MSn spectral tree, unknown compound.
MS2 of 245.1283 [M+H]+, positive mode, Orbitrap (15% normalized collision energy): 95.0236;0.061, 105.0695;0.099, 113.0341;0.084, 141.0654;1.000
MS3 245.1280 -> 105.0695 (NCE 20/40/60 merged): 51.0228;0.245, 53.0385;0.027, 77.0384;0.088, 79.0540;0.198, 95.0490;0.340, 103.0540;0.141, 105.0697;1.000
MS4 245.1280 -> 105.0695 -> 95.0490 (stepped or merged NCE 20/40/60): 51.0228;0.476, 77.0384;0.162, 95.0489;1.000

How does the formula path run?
C14H17N2O2+ -(C6H8N2O2)-> C8H9+
Which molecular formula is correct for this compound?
C14H16N2O2
Elucidated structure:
CCOC(=O)c1cncn1C(C)c1ccccc1
Which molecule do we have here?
Etomidate
